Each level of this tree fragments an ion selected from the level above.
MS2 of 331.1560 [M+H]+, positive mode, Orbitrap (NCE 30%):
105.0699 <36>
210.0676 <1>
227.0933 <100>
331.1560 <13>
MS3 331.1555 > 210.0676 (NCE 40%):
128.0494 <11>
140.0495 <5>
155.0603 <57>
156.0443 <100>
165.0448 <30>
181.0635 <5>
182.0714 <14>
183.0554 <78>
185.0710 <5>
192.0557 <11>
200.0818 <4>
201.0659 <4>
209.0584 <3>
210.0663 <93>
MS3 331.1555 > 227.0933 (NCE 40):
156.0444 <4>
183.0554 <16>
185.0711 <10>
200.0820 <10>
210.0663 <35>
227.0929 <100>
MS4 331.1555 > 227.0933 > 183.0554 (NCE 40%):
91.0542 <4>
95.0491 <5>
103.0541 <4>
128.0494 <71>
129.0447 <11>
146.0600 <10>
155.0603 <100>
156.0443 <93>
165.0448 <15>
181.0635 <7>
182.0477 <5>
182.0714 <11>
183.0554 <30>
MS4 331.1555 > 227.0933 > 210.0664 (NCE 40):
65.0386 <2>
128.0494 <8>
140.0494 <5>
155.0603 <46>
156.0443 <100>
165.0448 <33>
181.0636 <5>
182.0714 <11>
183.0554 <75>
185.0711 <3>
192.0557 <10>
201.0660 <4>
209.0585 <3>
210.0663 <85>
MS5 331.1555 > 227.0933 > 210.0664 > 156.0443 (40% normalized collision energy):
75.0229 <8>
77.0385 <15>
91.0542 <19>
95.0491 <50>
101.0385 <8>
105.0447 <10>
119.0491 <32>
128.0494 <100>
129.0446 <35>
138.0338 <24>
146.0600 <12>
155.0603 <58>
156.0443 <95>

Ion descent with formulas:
C20H19N4O+ -(C8H11N)-> C12H8N3O+
C20H19N4O+ -(C8H8)-> C12H11N4O+ -(CH4N2)-> C11H7N2O+
C20H19N4O+ -(C8H8)-> C12H11N4O+ -(H3N)-> C12H8N3O+ -(C2H2N2)-> C10H6NO+
FORMULA	C20H18N4O
CLASS	Pyrroles / Substituted pyrroles
SMILES	CC(Nc1ncnc2[nH]c(-c3ccc(O)cc3)cc12)c1ccccc1
